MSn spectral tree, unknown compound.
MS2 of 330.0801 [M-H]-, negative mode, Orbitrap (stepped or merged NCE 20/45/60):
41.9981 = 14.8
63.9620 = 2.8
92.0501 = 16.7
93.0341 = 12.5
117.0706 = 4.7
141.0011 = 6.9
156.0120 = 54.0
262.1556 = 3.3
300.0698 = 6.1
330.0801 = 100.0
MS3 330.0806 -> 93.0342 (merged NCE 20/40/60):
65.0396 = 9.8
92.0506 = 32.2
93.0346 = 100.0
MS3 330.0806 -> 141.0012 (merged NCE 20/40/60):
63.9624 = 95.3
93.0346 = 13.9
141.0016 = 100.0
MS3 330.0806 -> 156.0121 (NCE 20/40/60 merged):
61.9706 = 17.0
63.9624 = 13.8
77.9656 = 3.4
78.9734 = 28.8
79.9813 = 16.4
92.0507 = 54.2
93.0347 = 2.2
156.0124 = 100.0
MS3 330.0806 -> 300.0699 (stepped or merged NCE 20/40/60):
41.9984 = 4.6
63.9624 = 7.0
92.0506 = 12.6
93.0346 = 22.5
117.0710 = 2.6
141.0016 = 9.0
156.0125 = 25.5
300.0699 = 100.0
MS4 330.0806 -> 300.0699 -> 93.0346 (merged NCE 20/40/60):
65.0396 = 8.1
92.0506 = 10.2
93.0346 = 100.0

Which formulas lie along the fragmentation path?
C17H16NO4S- -(C11H11NO2)-> C6H5O2S-
C17H16NO4S- -(C11H10O2)-> C6H6NO2S-
C17H16NO4S- -(CH2O)-> C16H14NO3S-
1. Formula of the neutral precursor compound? C17H17NO4S
2. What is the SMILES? O=C(CC1OCCc2ccccc21)NS(=O)(=O)c1ccccc1
